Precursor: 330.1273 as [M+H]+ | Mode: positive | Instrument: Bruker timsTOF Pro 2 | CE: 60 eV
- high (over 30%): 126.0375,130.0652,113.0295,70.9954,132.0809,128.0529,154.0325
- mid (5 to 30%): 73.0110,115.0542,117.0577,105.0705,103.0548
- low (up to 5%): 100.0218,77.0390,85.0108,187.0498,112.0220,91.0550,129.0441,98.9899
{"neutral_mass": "329.1198", "precursor_ion": "C17H20N3O2S+", "fragments": "154.0325 C7H8NOS+; 132.0809 C9H10N+; 130.0652 C9H8N+; 128.0529 C6H10NS+; 126.0375 C6H8NS+; 117.0577 C8H7N+; 115.0542 C9H7+; 113.0295 C5H7NS+", "diagnostic_ions": "77.0390 = phenyl", "formula": "C17H19N3O2S", "rdbe": "10", "groups": "amide, benzene ring, thiazole", "smiles": "CCc1nc(C)c(C(=O)N2Cc3ccccc3CC2C(N)=O)s1"}
